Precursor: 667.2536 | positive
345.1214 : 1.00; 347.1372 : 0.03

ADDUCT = [2M+Na]+
NEUTRAL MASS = 322.1317
FORMULA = C19H18N2O3
PRECURSOR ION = C38H36N4NaO6+
FRAGMENTS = 345.1214 C19H18N2NaO3+
INSTRUMENT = Bruker timsTOF Pro 2
COLLISION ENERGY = 40 eV
CCS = 258.4
